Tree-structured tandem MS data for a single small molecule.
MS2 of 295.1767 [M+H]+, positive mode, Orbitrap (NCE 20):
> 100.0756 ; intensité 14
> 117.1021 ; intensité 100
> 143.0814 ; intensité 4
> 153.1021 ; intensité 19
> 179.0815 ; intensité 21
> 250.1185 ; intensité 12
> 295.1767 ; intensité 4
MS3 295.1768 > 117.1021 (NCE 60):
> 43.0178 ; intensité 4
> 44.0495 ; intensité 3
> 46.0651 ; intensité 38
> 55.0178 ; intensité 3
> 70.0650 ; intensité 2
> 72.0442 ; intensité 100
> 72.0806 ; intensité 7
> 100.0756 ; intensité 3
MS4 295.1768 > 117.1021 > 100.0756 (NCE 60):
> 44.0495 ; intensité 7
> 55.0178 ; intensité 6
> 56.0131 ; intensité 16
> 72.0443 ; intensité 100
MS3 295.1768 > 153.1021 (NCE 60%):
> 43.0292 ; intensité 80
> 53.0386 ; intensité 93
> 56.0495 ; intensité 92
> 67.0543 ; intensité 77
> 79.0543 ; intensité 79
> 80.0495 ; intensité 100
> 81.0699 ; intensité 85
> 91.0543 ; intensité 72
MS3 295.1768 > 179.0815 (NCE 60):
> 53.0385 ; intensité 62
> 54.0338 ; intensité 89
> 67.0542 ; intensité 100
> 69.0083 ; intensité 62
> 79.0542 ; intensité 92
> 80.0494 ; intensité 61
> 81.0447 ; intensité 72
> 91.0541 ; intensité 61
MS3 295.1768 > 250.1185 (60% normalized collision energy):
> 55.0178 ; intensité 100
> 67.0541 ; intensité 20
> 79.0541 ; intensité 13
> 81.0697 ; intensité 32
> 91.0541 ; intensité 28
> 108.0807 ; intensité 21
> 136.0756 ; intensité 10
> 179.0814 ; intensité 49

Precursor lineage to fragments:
C14H23N4O3+ -(C9H10N2O2)-> C5H13N2O+ -(H3N)-> C5H10NO+
C14H23N4O3+ -(C6H10N2O2)-> C8H13N2O+
C14H23N4O3+ -(C5H12N2O)-> C9H11N2O2+
C14H23N4O3+ -(C2H7N)-> C12H16N3O3+
{"formula": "C14H22N4O3", "smiles": "CN(C)C(=O)CCNC(=O)Nc1noc2c1CCCCC2"}
